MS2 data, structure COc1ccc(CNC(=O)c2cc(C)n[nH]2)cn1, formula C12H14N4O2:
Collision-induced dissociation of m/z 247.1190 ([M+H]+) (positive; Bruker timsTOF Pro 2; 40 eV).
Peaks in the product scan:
strong (>30%): 122.0606 [C7H8NO+] 109.0402 [C5H5N2O+] 94.0656 [C6H8N+] 165.0663 [C8H9N2O2+]
medium (5-30%): 139.0870 [C7H11N2O+] 133.0400 [C7H5N2O+] 110.0605 [C6H8NO+] 80.0501 [C5H6N+] 78.0347 [C5H4N+]
